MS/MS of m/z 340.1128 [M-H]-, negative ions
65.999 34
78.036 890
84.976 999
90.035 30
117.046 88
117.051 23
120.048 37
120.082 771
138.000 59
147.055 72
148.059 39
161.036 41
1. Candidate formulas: C18H19N3O2S (+0.8 ppm), C11H19N9S2 (-1.2 ppm), C13H22F3N3S2 (-1.9 ppm), C10H17F6N3O3 (+7.8 ppm); 64 CHNOPSFCl formulas within 10 ppm
2. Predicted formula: C18H19N3O2S
3. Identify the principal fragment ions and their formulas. 120.082 C8H10N-; 84.976 C3HOS-; 78.036 C5H4N-
4. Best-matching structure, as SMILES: Cc1cccc(NC(=O)C2CSCN2C(=O)c2ccncc2)c1C
5. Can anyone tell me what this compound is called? N-(2,3-dimethylphenyl)-3-(pyridine-4-carbonyl)-1,3-thiazolidine-4-carboxamide
6. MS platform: Bruker timsTOF Pro 2
7. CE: 60 eV
8. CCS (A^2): 181.4
